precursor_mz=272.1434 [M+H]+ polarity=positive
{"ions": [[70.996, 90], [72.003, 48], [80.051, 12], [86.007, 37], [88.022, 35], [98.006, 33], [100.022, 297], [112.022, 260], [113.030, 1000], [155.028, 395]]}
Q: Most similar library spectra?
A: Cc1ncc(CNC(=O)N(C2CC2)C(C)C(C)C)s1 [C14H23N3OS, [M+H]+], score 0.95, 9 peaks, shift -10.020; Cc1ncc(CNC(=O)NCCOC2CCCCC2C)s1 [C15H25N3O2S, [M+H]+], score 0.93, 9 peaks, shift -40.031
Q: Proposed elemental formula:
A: C12H21N3O2S
Q: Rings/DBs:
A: 4
Q: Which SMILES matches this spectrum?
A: Cc1ncc(CNC(=O)NC(CO)CC(C)C)s1
Q: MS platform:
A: Bruker timsTOF Pro 2
Q: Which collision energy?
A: 60 eV
Q: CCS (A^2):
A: 168.3
